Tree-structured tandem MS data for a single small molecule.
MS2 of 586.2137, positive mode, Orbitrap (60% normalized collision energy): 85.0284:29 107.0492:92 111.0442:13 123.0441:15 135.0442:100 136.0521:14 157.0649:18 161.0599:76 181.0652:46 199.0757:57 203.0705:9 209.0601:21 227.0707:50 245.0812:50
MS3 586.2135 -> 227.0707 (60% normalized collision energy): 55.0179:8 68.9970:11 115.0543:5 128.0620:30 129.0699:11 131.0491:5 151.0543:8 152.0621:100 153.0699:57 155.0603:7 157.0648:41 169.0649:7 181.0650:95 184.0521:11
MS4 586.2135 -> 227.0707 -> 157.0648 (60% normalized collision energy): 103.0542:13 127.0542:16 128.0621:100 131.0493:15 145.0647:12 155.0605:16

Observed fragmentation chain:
C26H36NO14+ -(C12H25NO11)-> C14H11O3+
Q: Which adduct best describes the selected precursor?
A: [M+NH4]+
Q: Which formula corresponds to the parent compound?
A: C26H32O14
Q: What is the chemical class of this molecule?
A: Stilbenes / Stilbene glycosides
Q: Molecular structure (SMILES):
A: OCC1OC(Oc2cc(O)cc(C=Cc3ccc(OC4OC(CO)C(O)C(O)C4O)cc3O)c2)C(O)C(O)C1O
Q: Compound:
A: Mulberroside A
Q: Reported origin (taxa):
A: Morus alba, Morus nigra, Morus lhou
